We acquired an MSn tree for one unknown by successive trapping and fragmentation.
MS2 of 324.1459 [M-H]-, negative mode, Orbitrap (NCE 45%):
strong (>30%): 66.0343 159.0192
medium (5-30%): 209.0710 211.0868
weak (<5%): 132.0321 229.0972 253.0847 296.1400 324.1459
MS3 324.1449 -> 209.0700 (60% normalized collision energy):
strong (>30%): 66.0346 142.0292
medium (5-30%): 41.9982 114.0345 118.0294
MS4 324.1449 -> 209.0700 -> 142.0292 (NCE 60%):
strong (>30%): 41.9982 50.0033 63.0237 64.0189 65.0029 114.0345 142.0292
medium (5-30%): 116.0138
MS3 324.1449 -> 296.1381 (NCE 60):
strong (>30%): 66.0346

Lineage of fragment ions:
C17H18N5O2- -(N2)-> C17H18N3O2-
{"formula": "C17H19N5O2", "smiles": "O=c1c2cc(NC(=O)CCn3cccc3)ccc2nnn1C(C)C"}
